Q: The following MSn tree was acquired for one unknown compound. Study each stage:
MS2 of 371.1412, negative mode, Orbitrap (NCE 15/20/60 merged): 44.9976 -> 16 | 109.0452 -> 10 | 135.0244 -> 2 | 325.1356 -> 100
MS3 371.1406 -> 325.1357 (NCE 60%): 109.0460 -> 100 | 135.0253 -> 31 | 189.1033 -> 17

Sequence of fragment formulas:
C20H20FN2O4- -(CH2O2)-> C19H18FN2O2-
- In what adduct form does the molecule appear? [M+HCOO]-
- Neutral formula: C19H19FN2O2
- Identify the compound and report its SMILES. c1(N2CCCC2=O)cc(NC(=O)Cc2ccc(F)cc2)ccc1C
